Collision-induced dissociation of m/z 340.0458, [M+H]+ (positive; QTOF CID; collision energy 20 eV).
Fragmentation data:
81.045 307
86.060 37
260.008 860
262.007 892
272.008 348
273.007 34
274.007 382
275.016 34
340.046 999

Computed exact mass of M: 339.0383
Precursor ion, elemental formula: C14H16BrFN3O+
Which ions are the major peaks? 272.008 C11H12BrFNO+, 260.008 C10H12BrFNO+, 81.045 C4H5N2+
Looking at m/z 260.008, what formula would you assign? C10H12BrFNO+
Name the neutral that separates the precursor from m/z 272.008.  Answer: C3H4N2
Proposed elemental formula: C14H15BrFN3O
Degrees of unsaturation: 8
Does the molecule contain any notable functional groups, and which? tertiary amine, benzene ring, morpholine, imidazole, aryl fluoride, aryl bromide
Enter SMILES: Fc1ccc(C2CN(Cc3ncc[nH]3)CCO2)cc1Br
Known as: 2-(3-bromo-4-fluorophenyl)-4-[(1H-imidazol-2-yl)methyl]morpholine
